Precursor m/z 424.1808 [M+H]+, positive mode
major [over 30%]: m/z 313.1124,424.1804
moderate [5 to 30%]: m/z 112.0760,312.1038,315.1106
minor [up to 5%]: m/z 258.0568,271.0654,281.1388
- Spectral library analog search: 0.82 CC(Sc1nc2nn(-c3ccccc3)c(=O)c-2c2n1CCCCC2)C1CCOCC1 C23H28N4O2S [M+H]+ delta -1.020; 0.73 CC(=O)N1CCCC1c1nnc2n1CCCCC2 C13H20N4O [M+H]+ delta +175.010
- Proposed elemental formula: C22H25N5O2S
- Annotation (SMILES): O=C1CCC(CSc2nc3nn(-c4ccccc4)c(=O)c-3c3n2CCCCC3)CN1
- Instrument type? Bruker timsTOF Pro 2
- Energy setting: 40 eV
- CCS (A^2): 199.7
